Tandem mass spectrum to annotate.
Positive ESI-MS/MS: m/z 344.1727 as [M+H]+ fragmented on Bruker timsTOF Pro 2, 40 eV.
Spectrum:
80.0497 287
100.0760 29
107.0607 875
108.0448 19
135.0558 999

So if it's [M+H]+, the molecule itself is 344.1727 - 1.0073 = 343.1654 Da.
42 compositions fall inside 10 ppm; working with C17H21N5O3 (+2.9 ppm; RDBE 10).
Fragment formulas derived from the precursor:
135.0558 C7H7N2O+, loss of C10H15N3O2
107.0607 C6H7N2+, loss of C11H15N3O3
80.0497 C5H6N+, loss of C12H16N4O3
Which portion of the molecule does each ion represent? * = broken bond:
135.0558 *C(=O)c1c[nH]nc1C1CC1
107.0607 *c1c[nH]nc1C1CC1
Note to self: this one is CC1OCCN(C(=O)c2c[nH]nc2C2CC2)C1c1nc(C2CC2)no1, C17H21N5O3.
